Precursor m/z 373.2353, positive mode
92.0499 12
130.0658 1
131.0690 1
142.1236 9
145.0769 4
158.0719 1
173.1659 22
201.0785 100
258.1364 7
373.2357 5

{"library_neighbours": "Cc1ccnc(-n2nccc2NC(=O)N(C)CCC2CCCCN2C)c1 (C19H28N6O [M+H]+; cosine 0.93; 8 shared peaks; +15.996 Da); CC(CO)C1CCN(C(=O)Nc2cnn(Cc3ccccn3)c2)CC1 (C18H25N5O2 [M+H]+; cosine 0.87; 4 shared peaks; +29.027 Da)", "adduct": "[M+H]+", "formula": "C19H28N6O2", "fragments": "258.1364 C13H16N5O+; 201.0785 C10H9N4O+; 173.1659 C9H21N2O+; 142.1236 C8H16NO+; 92.0499 C6H6N+", "groups": "tertiary amine, urea, pyridine, morpholine, pyrazole", "smiles": "C1C(C)OC(C)CN1CCN(C)C(=O)Nc1ccnn1-c1cc(C)ccn1", "instrument": "Bruker timsTOF Pro 2", "collision_energy": "20/40/60 eV combined", "ccs": "195.6"}
